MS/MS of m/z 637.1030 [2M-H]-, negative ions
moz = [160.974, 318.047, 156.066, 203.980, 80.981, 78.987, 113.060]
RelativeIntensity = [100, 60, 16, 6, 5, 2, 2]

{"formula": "C12H17NO5S2", "precursor_ion": "C24H33N2O10S4-", "fragments": "203.980 C6H6NO3S2-, 160.974 C5H5O2S2-, 156.066 C7H10NO3-, 80.981 C4HS-", "groups": "carboxylic acid, amide, sulfone, thiophene", "name": "2-{[(5-methanesulfonylthiophen-2-yl)formamido]methyl}pentanoic acid", "smiles": "CCCC(CNC(=O)c1ccc(S(C)(=O)=O)s1)C(=O)O", "instrument": "Bruker timsTOF Pro 2", "collision_energy": "60 eV", "ccs": "228.3"}
